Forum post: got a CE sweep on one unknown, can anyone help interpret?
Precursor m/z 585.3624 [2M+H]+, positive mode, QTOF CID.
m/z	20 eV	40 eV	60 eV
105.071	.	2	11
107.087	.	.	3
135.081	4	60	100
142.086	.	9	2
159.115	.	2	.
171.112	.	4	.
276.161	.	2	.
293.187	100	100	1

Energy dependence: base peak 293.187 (C16H25N2O3+) at low CE -> 135.081 (C9H11O+) at high CE.
fragments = 293.187 C16H25N2O3+; 135.081 C9H11O+; 105.071 C8H9+
formula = C16H24N2O3
smiles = COc1cc(C)ccc1CNC(=O)C1(CN)CCOCC1
